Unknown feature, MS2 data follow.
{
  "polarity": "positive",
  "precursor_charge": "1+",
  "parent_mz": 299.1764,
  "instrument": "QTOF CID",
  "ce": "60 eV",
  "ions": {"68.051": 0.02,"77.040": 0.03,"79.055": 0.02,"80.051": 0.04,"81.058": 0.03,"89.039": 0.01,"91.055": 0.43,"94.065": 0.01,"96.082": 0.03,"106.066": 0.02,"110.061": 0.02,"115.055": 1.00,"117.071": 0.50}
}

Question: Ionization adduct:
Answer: [M+H]+
Question: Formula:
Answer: C18H22N2O2
Question: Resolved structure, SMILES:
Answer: Cc1noc(C)c1CC(C)C(=O)NC1Cc2ccccc2C1
